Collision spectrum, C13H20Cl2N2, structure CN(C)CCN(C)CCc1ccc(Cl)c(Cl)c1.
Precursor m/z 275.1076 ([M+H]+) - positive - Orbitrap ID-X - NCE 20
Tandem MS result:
strong (>30%): 72.0807 [C4H10N+] 230.0500 [C11H14Cl2N+]
medium (5-30%): 275.1081 [C13H21Cl2N2+]
weak (<5%): 172.9922 [C8H7Cl2+]
